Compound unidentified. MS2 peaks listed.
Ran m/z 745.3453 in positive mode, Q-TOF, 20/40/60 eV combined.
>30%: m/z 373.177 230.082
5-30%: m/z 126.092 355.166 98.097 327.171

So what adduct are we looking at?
[2M+H]+
Determine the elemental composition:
C20H24N2O5
Compound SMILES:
CCCCN1C(=O)c2ccc(C(=O)N3CC(C(=O)O)CCC3C)cc2C1=O
